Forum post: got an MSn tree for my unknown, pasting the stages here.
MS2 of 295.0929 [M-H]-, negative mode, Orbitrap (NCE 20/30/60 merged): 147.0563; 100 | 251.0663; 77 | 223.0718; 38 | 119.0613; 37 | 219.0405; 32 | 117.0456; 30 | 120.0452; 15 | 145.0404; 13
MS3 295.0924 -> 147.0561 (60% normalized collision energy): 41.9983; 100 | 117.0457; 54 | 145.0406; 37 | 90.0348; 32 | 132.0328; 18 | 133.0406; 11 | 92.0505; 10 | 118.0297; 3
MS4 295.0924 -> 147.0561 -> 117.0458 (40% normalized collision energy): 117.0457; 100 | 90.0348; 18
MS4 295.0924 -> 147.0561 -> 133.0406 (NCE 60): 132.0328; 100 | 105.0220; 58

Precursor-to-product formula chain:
C13H15N2O6- -(C5H8O5)-> C8H7N2O- -(CH2O)-> C7H5N2-
C13H15N2O6- -(C5H8O5)-> C8H7N2O- -(CH2)-> C7H5N2O-
1. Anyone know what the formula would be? C13H16N2O6
2. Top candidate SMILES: COC(=O)C(NC(=O)c1cccc(NC=O)c1O)C(C)O
3. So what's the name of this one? N--Formylantimycic acid methyl ester
